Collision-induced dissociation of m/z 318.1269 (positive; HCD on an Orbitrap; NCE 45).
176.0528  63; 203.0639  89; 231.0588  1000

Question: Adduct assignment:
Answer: [M+H]+
Question: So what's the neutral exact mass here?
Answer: 317.1198
Question: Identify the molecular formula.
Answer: C16H19N3O2S
Question: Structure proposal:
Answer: C1COCCN1C(=O)c1cc2c3c(sc2nc1N)CCCC3
